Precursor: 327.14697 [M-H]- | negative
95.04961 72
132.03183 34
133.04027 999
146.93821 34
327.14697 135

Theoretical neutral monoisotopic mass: 328.1535. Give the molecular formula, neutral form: C17H20N4O3. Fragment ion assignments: 133.04027 C7H5N2O-, 132.03183 C7H4N2O-, 95.04961 C6H7O-. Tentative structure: c1ccc(-c2cnn(CCNC(=O)CCc3c(C)noc3C)c2)o1. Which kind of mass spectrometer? Orbitrap ID-X. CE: merged NCE 20/30/60.
